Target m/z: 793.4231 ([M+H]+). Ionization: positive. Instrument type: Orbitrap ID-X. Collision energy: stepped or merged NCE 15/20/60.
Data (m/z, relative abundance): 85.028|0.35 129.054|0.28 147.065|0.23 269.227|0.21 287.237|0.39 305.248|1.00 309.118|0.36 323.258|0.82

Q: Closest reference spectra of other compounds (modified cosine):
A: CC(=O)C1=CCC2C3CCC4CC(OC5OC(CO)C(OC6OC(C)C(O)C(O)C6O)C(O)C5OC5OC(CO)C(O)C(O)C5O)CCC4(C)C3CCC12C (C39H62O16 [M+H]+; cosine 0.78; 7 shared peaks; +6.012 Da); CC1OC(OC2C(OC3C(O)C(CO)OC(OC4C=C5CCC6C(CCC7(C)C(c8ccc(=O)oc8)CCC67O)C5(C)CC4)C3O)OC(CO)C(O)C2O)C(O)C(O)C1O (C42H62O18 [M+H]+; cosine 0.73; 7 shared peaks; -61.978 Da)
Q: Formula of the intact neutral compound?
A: C38H64O17
Q: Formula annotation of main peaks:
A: 323.258 C20H35O3+; 309.118 C12H21O9+; 305.248 C20H33O2+; 287.237 C20H31O+; 85.028 C4H5O2+
Q: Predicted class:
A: Lipids and lipid-like molecules > Prenol lipids > Terpene glycosides
Q: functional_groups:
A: alcohol; glycoside
Q: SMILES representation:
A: CC1OC(OC2C(CO)OC(OC3CCC4(C)C5CCC(C)(C(CO)OC6OC(CO)C(O)C(O)C6O)CC5=CCC4C3(C)C)C(O)C2O)C(O)C(O)C1O
